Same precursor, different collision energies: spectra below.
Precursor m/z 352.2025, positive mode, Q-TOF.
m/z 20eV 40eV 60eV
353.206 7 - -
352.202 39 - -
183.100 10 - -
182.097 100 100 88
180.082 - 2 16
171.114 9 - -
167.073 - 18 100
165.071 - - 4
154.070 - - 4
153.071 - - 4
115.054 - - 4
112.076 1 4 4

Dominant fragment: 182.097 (C13H12N+) at low energy, 167.073 (C12H9N+) at high energy.
adduct	[M+H]+
fragments	182.097 C13H12N+; 180.082 C13H10N+; 167.073 C12H9N+
formula	C21H25N3O2
smiles	CC(=O)N1CCC(C(=O)NC(C)c2ccc(-c3cccnc3)cc2)CC1
